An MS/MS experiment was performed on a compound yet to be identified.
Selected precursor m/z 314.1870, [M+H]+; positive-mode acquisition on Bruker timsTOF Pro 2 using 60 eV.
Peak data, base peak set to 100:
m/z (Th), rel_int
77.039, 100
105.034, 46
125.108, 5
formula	C18H23N3O2
smiles	O=C(NCCCc1nc(C2CCCCC2)no1)c1ccccc1
name	N-[3-(3-cyclohexyl-1,2,4-oxadiazol-5-yl)propyl]benzamide
